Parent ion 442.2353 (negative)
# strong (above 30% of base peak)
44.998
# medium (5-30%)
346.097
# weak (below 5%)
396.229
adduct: [M+HCOO]-
neutral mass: 397.2365
candidate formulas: C23H31N3O3 (+1.4 ppm), C15H35N5O5S (+3.0 ppm), C18H31F4N3O2 (+4.7 ppm); 26 CHNOPSFCl formulas within 5 ppm
formula: C23H31N3O3
smiles: O=C(Cn1c(C2CCCCC2)nc2ccccc21)N1CCOC2(CCOCC2)C1
instrument: Orbitrap ID-X
collision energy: NCE 20%
